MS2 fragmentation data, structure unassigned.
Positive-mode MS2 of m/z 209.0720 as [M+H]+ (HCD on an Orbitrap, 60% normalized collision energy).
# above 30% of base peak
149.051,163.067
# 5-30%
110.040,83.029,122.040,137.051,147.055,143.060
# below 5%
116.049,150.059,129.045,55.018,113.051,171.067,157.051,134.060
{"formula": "C10H9FN2O2", "smiles": "O=C(O)CCc1nc2c(F)cccc2[nH]1"}
